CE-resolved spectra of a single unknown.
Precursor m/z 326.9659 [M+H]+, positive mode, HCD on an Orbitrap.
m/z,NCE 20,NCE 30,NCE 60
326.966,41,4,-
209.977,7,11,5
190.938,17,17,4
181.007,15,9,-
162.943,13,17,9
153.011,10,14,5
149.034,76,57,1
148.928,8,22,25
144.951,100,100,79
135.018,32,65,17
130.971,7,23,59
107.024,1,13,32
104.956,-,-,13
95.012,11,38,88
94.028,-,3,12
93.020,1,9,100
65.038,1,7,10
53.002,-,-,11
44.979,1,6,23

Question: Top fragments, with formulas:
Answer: 190.938 C6H4ClOS2+, 181.007 C7H5N2O2S+, 162.943 C5H4ClS2+, 153.011 C6H5N2OS+, 144.951 C5H2ClOS+, 135.018 C6H3N2O2+, 130.971 C5H4ClS+, 107.024 C5H3N2O+
Question: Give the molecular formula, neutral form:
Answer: C12H7ClN2O3S2
Question: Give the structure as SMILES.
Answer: O=C(CSc1nnc(-c2ccco2)o1)c1ccc(Cl)s1
